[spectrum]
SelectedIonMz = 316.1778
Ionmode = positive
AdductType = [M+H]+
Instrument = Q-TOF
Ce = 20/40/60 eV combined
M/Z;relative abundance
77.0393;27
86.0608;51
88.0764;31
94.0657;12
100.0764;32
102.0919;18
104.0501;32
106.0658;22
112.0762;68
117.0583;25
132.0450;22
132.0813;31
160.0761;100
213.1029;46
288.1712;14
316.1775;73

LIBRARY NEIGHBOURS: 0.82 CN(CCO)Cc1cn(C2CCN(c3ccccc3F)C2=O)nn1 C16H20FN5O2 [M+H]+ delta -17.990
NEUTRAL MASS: 315.1695
FORMULA: C16H21N5O2
FRAGMENTS: 160.0761 C10H10NO+; 132.0813 C9H10N+; 132.0450 C8H6NO+; 117.0583 C8H7N+; 104.0501 C7H6N+; 88.0764 C4H10NO+; 86.0608 C4H8NO+; 77.0393 C6H5+
RDBE: 9
SMILES: CN(CCO)Cc1cn(C2CCN(c3ccccc3)C2=O)nn1
